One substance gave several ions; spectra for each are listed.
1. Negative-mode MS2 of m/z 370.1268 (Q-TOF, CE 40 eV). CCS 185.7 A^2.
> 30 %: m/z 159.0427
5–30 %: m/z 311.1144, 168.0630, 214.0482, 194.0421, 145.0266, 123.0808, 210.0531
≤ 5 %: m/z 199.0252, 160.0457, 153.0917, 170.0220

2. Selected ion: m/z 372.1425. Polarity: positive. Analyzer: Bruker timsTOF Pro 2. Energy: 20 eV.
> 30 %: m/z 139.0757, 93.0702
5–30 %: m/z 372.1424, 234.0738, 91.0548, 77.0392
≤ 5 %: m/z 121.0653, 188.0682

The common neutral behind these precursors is 371.1341 from 370.1268 as [M-H]-; 371.1352 from 372.1425 as [M+H]+.
formula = C18H20F3NO4
fragments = from the [M+H]+ precursor, 234.0738 C10H11F3NO2+, 139.0757 C8H11O2+, 121.0653 C8H9O+, 93.0702 C7H9+
smiles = OC(=O)CN(Cc1ccc(C(F)(F)F)cc1)C(=O)C1CC12CCOCC2
